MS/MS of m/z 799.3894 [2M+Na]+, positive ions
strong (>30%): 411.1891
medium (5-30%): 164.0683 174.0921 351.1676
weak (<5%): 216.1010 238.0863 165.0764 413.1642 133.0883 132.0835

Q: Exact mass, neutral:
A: 388.1998
Q: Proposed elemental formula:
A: C21H28N2O5
Q: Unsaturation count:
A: 9
Q: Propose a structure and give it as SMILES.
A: COC(C(=O)O)C1CCN(C(=O)CC2c3ccccc3CCN2C(C)=O)CC1
Q: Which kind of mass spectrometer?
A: Bruker timsTOF Pro 2
Q: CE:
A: 60 eV
Q: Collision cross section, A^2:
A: 279.8
